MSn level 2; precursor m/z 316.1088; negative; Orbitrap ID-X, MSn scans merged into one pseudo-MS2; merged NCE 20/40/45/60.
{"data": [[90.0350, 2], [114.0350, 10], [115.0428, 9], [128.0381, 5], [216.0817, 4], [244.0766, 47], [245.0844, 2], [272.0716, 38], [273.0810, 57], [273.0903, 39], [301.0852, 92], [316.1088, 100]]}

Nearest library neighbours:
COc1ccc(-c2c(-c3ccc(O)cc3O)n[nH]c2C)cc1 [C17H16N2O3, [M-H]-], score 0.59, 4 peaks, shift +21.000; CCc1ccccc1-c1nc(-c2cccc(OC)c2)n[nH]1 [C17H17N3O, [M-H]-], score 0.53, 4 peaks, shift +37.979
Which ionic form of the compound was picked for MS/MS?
[M-H]-
Candidate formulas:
C11H16F5N3O2 (-0.6 ppm), C19H15N3O2 (-1.1 ppm), C13H20ClF4NO (-2.8 ppm), C13H21Cl2N5 (-4.2 ppm); 27 CHNOPSFCl formulas within 5 ppm
What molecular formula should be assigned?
C19H15N3O2
Formula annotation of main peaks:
301.0852 C18H11N3O2-
Structure, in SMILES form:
COc1cccc(-c2cc3nc(-c4ccccc4)cc(=O)n3[nH]2)c1
